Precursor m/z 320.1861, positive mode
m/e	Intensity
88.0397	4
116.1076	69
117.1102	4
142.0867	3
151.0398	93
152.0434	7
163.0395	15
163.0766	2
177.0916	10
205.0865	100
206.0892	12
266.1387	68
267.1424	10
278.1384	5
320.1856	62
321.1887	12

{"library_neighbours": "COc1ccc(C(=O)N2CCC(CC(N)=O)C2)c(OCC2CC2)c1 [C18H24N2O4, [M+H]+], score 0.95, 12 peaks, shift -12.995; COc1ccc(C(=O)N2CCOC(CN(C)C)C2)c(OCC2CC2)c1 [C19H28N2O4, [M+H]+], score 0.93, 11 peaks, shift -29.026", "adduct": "[M+H]+", "candidate_formulas": "C18H25NO4 (+1.5 ppm), C9H24F3N7S (+7.0 ppm), C15H29NO4S (-9.1 ppm); 21 CHNOPSFCl formulas within 10 ppm", "formula": "C18H25NO4", "rdbe": "7", "smiles": "COc1ccc(C(=O)N2CCOCCC2C)c(OCC2CC2)c1", "name": "4-[2-(cyclopropylmethoxy)-4-methoxybenzoyl]-5-methyl-1,4-oxazepane", "instrument": "Bruker timsTOF Pro 2", "collision_energy": "20 eV", "ccs": "176.0"}
